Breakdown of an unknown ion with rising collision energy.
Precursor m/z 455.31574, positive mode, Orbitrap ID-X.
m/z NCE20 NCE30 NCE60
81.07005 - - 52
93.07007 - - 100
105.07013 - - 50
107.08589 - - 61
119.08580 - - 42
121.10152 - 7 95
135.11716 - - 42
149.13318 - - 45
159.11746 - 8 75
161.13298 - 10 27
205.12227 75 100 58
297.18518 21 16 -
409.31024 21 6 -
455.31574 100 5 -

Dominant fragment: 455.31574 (C29H43O4+) at low energy, 93.07007 (C7H9+) at high energy.
ADDUCT: [M+H]+
FORMULA: C29H42O4
SMILES: C=C(CCC(C)C1CCC2C3=C(C(=O)CC21C)C1(C)CCC(=O)C(C)C1CC3)C(C)C(=O)O
NAME: Antcin A
REPORTED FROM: Taiwanofungus camphoratus
